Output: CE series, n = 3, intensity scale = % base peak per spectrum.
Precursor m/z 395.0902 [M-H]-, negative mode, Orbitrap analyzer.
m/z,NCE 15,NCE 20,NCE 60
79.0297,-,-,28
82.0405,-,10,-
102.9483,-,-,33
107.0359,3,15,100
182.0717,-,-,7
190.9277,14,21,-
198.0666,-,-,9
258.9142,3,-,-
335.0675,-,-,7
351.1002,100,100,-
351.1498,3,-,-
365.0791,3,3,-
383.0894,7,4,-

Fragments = 351.1002 C19H16ClN4O-, 82.0405 C3H4N3-, 79.0297 C4H3N2-
Formula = C20H17ClN4O3
Name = I-BET762 carboxylic acid
Smiles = COc1ccc2c(c1)C(c1ccc(Cl)cc1)=NC(CC(=O)O)c1nnc(C)n1-2
